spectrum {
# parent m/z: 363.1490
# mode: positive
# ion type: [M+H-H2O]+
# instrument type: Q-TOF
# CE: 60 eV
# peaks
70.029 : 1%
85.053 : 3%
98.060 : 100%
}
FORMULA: C19H25ClN2O4
SMILES: CCN1CCN(C(=O)c2cc(Cl)c3c(c2)OCCCO3)CC12CCOC2
